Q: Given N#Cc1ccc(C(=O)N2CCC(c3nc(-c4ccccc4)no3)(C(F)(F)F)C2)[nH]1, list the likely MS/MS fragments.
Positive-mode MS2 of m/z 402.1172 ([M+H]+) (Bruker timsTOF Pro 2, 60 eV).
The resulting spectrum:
71.029 = 86
77.020 = 184
77.039 = 103
91.029 = 406
91.036 = 83
98.040 = 503
99.024 = 80
99.048 = 192
118.047 = 471
119.025 = 797
126.036 = 100
127.043 = 89
131.061 = 194
137.021 = 70
145.040 = 79
146.042 = 1000
